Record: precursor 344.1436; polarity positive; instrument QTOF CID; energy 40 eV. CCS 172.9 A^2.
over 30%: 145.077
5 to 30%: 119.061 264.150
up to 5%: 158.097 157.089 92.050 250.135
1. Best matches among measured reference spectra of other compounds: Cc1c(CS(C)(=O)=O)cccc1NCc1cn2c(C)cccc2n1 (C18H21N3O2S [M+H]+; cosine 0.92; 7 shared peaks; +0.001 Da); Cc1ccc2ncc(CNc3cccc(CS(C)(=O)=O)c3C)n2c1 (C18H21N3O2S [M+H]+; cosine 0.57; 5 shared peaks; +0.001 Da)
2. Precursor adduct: [M+H]+
3. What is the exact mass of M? 343.1354
4. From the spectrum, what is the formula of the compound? C18H21N3O2S
5. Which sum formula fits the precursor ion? C18H22N3O2S+
6. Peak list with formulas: 264.150 C17H18N3+, 145.077 C9H9N2+, 119.061 C7H7N2+
7. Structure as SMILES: Cc1ccc2nc(CNc3cccc(CS(C)(=O)=O)c3C)cn2c1
